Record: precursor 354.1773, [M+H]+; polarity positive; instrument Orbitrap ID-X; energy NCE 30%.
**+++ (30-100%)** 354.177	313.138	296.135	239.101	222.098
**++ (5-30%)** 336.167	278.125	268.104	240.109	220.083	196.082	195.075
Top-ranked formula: C15H23N5O5. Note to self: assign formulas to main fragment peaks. 336.167 C15H22N5O4+, 313.138 C12H19N5O5+, 296.135 C12H18N5O4+, 278.125 C12H16N5O3+, 240.109 C9H14N5O3+, 222.098 C9H12N5O2+, 220.083 C9H10N5O2+, 195.075 C7H9N5O2+. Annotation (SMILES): C=CCOCC(O)Cn1c(NCC(C)O)nc2c1c(=O)[nH]c(=O)n2C.
